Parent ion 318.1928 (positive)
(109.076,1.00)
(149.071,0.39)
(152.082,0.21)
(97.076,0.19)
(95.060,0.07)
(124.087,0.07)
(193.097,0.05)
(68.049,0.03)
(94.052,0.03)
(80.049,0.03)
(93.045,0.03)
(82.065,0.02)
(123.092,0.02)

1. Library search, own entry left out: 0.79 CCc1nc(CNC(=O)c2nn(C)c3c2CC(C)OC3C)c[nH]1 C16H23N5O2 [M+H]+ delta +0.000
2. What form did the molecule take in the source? [M+H]+
3. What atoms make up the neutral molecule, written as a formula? C16H23N5O2
4. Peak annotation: 152.082 C7H10N3O+; 149.071 C8H9N2O+; 109.076 C6H9N2+
5. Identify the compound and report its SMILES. Cc1ncc(CNC(=O)c2nn(C)c3c2CC(C)OC3C)n1C
6. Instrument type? Bruker timsTOF Pro 2
7. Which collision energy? 60 eV
8. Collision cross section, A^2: 185.0
